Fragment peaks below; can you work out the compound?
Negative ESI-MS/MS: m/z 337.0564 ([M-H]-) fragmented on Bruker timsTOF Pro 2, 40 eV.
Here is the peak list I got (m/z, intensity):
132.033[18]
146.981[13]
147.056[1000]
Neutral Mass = 338.0634
Precursor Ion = C16H12ClF2N2O2-
Fragments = 147.056 C8H7N2O-
Formula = C16H13ClF2N2O2
Rdbe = 10
Groups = amide; benzene ring; aryl fluoride; aryl chloride
Smiles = O=C(Nc1cc(C)ccc1NC(C)=O)c1cc(F)c(F)cc1Cl
